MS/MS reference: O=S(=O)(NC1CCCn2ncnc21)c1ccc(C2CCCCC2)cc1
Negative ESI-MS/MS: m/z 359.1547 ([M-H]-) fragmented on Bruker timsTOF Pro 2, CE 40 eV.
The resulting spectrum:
abundant (above 30% of base peak): 359.1545,238.0891,68.0255
less abundant (5-30%): 238.0956,223.0826,120.0556
low abundance (below 5%): 64.9716
